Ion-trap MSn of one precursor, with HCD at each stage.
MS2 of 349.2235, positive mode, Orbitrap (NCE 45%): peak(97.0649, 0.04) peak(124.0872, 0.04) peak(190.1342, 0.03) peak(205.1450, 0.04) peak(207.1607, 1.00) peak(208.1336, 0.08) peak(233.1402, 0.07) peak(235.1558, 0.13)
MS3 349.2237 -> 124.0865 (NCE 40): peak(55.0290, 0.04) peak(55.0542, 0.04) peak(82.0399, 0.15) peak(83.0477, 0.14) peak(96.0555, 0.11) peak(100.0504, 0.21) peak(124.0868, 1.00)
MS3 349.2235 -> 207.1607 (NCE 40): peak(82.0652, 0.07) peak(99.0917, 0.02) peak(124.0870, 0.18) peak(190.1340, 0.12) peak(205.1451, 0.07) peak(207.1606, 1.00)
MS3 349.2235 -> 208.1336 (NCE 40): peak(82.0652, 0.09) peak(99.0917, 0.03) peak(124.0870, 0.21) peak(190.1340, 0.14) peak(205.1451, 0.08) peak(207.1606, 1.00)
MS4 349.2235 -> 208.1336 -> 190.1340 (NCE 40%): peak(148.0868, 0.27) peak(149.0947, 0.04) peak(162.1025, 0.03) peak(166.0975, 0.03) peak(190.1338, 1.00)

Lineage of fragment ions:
C18H29N4O3+ -(C12H19NO3)-> C6H10N3+
C18H29N4O3+ -(C7H10O3)-> C11H19N4+
C18H29N4O3+ -(C6H11N3O)-> C12H18NO2+
Q: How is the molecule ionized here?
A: [M+H]+
Q: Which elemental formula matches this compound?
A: C18H28N4O3
Q: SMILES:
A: O=C(C(O)C1CCOCC1)N1CCC(c2nnc3n2CCCC3)CC1
Q: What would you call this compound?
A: 2-hydroxy-2-(oxan-4-yl)-1-(4-{5H,6H,7H,8H-[1,2,4]triazolo[4,3-a]pyridin-3-yl}piperidin-1-yl)ethan-1-one
